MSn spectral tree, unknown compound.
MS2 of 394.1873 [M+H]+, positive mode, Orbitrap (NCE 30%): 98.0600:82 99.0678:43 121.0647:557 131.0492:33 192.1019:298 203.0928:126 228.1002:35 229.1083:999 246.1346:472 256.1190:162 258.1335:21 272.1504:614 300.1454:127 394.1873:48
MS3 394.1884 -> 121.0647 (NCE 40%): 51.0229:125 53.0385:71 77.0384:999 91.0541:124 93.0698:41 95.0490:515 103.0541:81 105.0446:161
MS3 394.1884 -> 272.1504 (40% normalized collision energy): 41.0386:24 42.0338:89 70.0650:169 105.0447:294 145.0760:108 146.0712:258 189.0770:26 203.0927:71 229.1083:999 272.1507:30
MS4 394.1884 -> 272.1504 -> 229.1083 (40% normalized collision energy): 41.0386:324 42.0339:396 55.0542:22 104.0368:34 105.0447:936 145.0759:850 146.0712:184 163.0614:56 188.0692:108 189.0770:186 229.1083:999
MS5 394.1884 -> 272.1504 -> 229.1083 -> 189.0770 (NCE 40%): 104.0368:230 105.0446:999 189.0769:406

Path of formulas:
C21H24N5O3+ -(C13H15N5O2)-> C8H9O+
C21H24N5O3+ -(C7H6O2)-> C14H18N5O+ -(C2H5N)-> C12H13N4O+ -(C3H4)-> C9H9N4O+
{"formula": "C21H23N5O3", "smiles": "CC(Oc1ccccc1)C(=O)NCCn1nc(-c2cccnc2)n(C2CC2)c1=O"}
